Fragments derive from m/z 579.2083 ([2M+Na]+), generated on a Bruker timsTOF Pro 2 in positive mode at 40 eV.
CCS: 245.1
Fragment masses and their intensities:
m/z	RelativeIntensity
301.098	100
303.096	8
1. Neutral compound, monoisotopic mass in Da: 278.1089
2. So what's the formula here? C14H18N2O2S
3. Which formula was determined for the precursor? C28H36N4NaO4S2+
